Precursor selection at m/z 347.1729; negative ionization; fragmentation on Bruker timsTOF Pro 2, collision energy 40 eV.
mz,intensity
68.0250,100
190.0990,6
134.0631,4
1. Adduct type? [M+HCOO]-
2. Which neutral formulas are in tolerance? C9H22N10S (-0.9 ppm), C16H22N4O2 (+1.4 ppm), C16H30OS2 (+2.9 ppm), C15H27ClN2O2 (-4.7 ppm), C13H26N4O2S (-9.8 ppm); 16 CHNOPSFCl formulas within 10 ppm
3. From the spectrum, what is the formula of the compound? C16H22N4O2
4. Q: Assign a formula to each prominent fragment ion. 134.0631 C8H8NO-; 68.0250 C2H2N3-
5. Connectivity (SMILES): CC(C)Oc1cccc(C(C)NC(=O)CCn2cncn2)c1
